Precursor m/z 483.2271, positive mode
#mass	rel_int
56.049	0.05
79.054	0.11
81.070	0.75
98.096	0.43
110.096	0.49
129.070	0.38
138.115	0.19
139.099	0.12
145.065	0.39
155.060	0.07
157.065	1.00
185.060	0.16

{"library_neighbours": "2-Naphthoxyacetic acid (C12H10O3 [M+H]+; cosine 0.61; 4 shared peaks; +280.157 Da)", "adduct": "[M+H]+", "neutral_mass": "482.2206", "formula": "C30H30N2O4", "fragments": "157.065 C11H9O+, 110.096 C7H12N+, 81.070 C6H9+", "smiles": "O=C(COc1ccc2ccccc2c1)NC1CCCCC1NC(=O)COc1ccc2ccccc2c1", "instrument": "Orbitrap ID-X", "collision_energy": "NCE 60%"}
